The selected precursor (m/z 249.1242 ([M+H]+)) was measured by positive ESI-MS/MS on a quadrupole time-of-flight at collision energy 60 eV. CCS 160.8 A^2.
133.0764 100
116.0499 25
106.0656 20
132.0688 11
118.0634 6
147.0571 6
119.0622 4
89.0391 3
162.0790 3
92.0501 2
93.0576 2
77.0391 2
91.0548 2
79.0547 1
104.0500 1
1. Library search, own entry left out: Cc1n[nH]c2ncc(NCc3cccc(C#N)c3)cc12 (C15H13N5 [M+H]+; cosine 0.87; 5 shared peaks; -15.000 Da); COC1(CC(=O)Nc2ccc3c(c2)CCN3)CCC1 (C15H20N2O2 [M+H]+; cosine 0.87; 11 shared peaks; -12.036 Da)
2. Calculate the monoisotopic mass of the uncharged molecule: 248.1161
3. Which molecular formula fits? C13H16N2O3
4. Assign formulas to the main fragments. 133.0764 C8H9N2+; 116.0499 C8H6N+; 106.0656 C7H8N+
5. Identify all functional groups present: ester; lactam; methoxy; aniline nitrogen; benzene ring
6. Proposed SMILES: c1(NC(C)C(=O)OC)ccc2c(c1)CC(=O)N2C
